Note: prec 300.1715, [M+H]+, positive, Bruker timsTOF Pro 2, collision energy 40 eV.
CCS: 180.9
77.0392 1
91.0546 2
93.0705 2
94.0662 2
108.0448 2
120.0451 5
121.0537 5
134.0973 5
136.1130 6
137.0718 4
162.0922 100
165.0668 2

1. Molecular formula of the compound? C17H21N3O2
2. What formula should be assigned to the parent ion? C17H22N3O2+
3. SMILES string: COc1cnccc1CNC(=O)c1cc(C)n(C2CC2)c1C
